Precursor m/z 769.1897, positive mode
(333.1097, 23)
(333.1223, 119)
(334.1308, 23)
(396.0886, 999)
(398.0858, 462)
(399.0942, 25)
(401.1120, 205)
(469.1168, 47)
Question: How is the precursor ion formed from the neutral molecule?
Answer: [2M+Na]+
Question: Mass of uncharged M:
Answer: 373.0993
Question: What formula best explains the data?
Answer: C19H17ClFN3O2
Question: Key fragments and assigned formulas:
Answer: 396.0886 C19H17ClFN3NaO2+
Question: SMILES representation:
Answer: COC(CNC(=O)c1c[nH]nc1-c1ccccc1F)c1cccc(Cl)c1
Question: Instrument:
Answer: Bruker timsTOF Pro 2
Question: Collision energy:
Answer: stepped 20/40/60 eV
Question: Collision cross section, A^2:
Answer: 265.0
